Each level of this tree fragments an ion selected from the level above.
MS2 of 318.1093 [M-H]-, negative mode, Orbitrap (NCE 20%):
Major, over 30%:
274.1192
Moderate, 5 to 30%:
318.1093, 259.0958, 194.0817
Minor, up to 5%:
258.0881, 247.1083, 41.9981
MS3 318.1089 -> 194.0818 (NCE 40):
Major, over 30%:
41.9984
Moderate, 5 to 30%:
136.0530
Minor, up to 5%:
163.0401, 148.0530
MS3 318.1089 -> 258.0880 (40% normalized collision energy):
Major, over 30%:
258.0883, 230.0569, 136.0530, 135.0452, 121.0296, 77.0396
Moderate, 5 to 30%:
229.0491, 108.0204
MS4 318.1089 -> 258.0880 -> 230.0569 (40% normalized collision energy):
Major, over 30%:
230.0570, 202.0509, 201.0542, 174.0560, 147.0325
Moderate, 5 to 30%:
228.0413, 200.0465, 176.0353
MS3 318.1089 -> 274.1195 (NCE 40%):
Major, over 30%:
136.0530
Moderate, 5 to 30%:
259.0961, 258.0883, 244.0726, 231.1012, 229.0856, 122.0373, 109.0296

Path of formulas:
C15H16N3O5- -(C5H4N2O2)-> C10H12NO3-
C15H16N3O5- -(C2H4O2)-> C13H12N3O3- -(C2H4)-> C11H8N3O3-
C15H16N3O5- -(CO2)-> C14H16N3O3-
Question: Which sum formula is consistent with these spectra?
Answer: C15H17N3O5
Question: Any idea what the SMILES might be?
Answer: OC(=O)Cn1cc(NC(=O)c2cc(OC)c(C)c(OC)c2)cn1
Question: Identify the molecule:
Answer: 2-[4-(3,5-dimethoxy-4-methylbenzamido)-1H-pyrazol-1-yl]acetic acid
